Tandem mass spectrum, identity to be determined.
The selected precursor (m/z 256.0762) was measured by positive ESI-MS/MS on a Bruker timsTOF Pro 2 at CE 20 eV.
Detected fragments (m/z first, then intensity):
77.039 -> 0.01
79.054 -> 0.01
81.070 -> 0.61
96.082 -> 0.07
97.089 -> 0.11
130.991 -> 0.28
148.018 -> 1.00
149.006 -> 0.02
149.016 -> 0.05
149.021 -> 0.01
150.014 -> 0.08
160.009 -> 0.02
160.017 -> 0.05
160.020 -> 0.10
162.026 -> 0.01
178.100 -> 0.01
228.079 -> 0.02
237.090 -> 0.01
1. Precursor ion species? [M+H-H2O]+
2. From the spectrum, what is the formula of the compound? C10H15N3O4S
3. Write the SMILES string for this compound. C1CCCC1(CNS(=O)(=O)c1c[nH]cn1)C(=O)O
4. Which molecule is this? 1-[(1H-imidazole-4-sulfonamido)methyl]cyclopentane-1-carboxylic acid
